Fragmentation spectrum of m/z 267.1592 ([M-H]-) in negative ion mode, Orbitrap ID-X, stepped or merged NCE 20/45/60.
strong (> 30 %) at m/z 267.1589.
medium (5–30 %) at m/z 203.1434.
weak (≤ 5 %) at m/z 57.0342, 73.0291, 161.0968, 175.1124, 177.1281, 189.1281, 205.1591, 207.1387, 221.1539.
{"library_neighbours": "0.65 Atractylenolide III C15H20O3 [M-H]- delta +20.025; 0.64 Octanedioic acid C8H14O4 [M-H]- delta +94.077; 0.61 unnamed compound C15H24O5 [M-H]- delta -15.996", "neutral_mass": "268.1675", "formula": "C15H24O4", "fragments": "205.1591 C14H21O-, 203.1434 C14H19O-", "np_class": "Terpenoids; Sesquiterpenoids", "smiles": "C=C(C(=O)O)C1CCC2(C)CCC(O)C(C)(O)C2C1", "name": "3alpha-hydroxyilicic acid", "reported_from": "Dittrichia viscosa, Dittrichia graveolens"}
